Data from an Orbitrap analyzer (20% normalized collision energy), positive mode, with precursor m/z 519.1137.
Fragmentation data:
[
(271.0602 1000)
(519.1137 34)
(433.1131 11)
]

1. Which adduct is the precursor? [M+H]+
2. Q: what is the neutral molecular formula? C24H22O13
3. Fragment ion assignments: 271.0602 C15H11O5+
4. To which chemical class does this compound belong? Phenylpropanoids and polyketides > Isoflavonoids > Isoflavonoid O-glycosides
5. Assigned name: Malonylgenistin
6. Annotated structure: O=C(O)CC(=O)OCC1OC(Oc2cc(O)c3c(=O)c(-c4ccc(O)cc4)coc3c2)C(O)C(O)C1O
7. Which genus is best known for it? Glycine
